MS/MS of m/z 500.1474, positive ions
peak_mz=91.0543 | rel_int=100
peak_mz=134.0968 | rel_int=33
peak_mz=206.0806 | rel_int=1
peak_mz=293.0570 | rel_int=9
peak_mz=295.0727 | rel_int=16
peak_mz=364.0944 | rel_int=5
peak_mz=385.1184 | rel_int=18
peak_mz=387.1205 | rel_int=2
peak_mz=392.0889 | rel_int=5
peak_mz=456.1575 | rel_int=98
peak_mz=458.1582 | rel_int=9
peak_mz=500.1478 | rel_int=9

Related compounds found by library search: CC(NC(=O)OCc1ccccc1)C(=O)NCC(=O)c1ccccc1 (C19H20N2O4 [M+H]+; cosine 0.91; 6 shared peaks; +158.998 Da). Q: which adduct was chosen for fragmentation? [M+H]+. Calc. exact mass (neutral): 499.1389. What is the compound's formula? C22H24F3N3O5S. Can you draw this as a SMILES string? CC(NC(=O)OCc1ccccc1)C(=O)N1CCN(S(=O)(=O)c2cccc(C(F)(F)F)c2)CC1. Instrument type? Bruker timsTOF Pro 2. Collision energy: 20 eV. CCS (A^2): 213.8.
